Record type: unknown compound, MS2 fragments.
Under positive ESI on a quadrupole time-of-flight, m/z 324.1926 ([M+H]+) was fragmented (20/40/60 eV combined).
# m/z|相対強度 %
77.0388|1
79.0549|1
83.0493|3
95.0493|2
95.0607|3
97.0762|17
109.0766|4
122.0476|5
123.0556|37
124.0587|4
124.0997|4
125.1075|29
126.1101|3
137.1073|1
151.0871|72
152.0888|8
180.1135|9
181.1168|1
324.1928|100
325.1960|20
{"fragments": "180.1135 C9H14N3O+, 151.0871 C8H11N2O+, 125.1075 C7H13N2+, 123.0556 C6H7N2O+, 97.0762 C5H9N2+", "formula": "C16H25N3O4", "rdbe": "6", "smiles": "CCn1nc(C)c(C(=O)NCC(C(=O)O)C2CCOCC2)c1C"}
